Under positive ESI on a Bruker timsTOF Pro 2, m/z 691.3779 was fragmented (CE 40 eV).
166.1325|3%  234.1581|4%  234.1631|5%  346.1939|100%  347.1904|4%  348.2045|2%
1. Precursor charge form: [2M+H]+
2. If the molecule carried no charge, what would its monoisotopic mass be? 345.1853
3. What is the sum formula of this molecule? C19H24FN3O2
4. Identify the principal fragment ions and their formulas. 234.1581 C13H20N3O+; 166.1325 C9H16N3+
5. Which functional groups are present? amide; benzene ring; piperidine; pyrazole; aryl fluoride
6. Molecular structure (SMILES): Cc1cc(C2CCCN(C(=O)CCCOc3cccc(F)c3)C2)n[nH]1
7. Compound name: 4-(3-fluorophenoxy)-1-[3-(5-methyl-1H-pyrazol-3-yl)piperidin-1-yl]butan-1-one
